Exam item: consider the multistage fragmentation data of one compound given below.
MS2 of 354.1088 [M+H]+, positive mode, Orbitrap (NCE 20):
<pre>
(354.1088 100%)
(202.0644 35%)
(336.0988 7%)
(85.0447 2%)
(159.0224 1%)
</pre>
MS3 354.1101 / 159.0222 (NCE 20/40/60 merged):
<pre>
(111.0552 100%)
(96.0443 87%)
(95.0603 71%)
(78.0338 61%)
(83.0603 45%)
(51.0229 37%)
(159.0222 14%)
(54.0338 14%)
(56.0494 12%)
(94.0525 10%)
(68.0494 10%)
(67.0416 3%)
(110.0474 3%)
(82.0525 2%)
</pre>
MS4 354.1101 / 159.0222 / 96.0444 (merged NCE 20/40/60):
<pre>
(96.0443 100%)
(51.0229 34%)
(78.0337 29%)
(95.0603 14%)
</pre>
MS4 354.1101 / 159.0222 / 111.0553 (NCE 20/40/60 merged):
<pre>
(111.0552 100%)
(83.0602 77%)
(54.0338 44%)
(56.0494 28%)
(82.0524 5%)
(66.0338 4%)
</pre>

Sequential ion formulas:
C13H19F3N3O3S+, minus C8H12F3NO gives C5H7N2O2S+, minus HNOS gives C5H6NO+
C13H19F3N3O3S+, minus C8H12F3NO gives C5H7N2O2S+, minus OS gives C5H7N2O+
Molecular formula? C13H18F3N3O3S
SMILES: CCC(CC(F)(F)F)C(=O)Nc1ccc(S(=O)(=O)N(C)C)cn1
